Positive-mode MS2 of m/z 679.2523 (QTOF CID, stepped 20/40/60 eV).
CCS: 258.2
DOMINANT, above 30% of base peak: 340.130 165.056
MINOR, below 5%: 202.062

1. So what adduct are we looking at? [2M+H]+
2. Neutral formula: C18H17N3O4
3. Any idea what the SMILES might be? COc1ccc(C(=O)Nc2cccc(-c3nnc(C)o3)c2)c(OC)c1
